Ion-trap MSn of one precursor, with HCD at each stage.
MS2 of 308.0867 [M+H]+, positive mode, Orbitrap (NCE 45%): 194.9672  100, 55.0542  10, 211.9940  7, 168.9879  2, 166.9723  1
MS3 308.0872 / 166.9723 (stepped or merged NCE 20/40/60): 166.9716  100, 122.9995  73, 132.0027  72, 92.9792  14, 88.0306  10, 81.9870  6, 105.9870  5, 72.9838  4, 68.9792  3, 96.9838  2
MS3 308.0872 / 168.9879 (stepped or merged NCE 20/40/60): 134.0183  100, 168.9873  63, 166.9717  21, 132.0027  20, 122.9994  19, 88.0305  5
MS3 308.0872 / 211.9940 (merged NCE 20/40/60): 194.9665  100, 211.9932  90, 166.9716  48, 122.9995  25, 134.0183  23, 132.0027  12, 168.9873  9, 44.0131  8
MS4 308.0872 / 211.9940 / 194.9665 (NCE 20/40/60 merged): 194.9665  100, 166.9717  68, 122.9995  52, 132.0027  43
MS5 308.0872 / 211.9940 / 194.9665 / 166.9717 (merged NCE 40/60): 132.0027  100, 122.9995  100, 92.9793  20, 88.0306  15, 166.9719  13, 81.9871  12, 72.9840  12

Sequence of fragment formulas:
C16H19ClNOS+, minus C8H15NO gives C8H4ClS+
C16H19ClNOS+, minus C8H13NO gives C8H6ClS+
C16H19ClNOS+, minus C7H12 gives C9H7ClNOS+, minus H3N gives C9H4ClOS+, minus CO gives C8H4ClS+
1. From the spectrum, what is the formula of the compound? C16H18ClNOS
2. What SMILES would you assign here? c1cccc2c(Cl)c(C(=O)N3C(C)CCCC3C)sc12
